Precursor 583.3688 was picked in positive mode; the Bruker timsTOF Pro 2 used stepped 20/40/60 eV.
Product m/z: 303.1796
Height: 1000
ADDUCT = [2M+Na]+
NEUTRAL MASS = 280.1899
FORMULA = C14H24N4O2
PRECURSOR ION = C28H48N8NaO4+
